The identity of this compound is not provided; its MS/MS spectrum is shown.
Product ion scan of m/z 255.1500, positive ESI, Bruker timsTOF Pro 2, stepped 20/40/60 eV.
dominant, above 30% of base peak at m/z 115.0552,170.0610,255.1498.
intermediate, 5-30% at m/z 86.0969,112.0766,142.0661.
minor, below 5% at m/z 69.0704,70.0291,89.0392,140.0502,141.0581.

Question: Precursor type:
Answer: [M+H]+
Question: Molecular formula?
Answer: C16H18N2O
Question: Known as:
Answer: 3-(3-ethylazetidine-1-carbonyl)-4-phenyl-1H-pyrrole
Question: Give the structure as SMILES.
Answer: CCC1CN(C(=O)c2c[nH]cc2-c2ccccc2)C1
